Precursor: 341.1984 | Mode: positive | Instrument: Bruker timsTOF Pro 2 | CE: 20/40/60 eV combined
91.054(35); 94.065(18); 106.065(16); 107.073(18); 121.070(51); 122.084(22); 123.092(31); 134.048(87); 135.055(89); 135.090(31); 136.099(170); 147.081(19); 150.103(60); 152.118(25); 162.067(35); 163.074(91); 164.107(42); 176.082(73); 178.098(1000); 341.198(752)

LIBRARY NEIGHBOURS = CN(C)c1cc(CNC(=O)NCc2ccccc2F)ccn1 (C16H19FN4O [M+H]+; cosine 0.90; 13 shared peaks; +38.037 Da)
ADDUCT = [M+H]+
NEUTRAL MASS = 340.1899
FORMULA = C19H24N4O2
SMILES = c1cc(CNC(=O)NC2CC2c2ccccc2OC)cc(N(C)C)n1
NAME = 1-{[2-(dimethylamino)pyridin-4-yl]methyl}-3-[2-(2-methoxyphenyl)cyclopropyl]urea
